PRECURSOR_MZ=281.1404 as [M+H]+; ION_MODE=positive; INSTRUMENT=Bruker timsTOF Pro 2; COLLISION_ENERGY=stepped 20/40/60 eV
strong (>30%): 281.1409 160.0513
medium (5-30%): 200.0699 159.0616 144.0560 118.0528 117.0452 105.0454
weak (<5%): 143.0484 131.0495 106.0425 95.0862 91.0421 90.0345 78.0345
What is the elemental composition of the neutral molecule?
C16H16N4O
Deduced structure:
c1cc(-c2noc(C3CC34CCCC4)n2)c2cc[nH]c2n1
What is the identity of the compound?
3-{1H-pyrrolo[2,3-b]pyridin-4-yl}-5-{spiro[2.4]heptan-1-yl}-1,2,4-oxadiazole
